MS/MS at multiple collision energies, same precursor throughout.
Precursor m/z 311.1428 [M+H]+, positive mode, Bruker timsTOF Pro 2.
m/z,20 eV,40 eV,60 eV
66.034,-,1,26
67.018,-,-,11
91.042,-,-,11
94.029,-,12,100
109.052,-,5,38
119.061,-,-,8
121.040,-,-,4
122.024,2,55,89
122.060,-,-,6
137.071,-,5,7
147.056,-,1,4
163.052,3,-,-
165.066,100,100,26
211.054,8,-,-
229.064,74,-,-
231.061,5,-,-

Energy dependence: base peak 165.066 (C8H9N2O2+) at low CE -> 94.029 (C5H4NO+) at high CE.
For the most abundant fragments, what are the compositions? 229.064 C9H13N2O3S+; 165.066 C8H9N2O2+; 122.024 C6H4NO2+; 109.052 C6H7NO+; 94.029 C5H4NO+; 91.042 C6H5N+; 66.034 C4H4N+. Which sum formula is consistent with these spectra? C15H22N2O3S. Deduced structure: CS(=O)CCNC(=O)c1ccnc(OC2CCCCC2)c1. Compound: 2-(cyclohexyloxy)-N-(2-methanesulfinylethyl)pyridine-4-carboxamide.
